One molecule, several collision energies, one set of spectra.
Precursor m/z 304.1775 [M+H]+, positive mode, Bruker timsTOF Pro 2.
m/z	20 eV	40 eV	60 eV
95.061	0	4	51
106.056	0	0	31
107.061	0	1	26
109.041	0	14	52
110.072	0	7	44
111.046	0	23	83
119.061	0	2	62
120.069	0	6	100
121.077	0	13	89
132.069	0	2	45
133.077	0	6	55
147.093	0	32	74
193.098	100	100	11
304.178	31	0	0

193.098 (C10H13N2O2+) dominates at low energy and 120.069 (C7H8N2+) at high energy.
fragments: 193.098 C10H13N2O2+, 147.093 C9H11N2+, 133.077 C8H9N2+, 132.069 C8H8N2+, 121.077 C7H9N2+, 120.069 C7H8N2+, 119.061 C7H7N2+, 111.046 C6H7O2+
formula: C15H21N5O2
smiles: CN(C(=O)C1CCCOC1c1nccn1C)c1ccn(C)n1
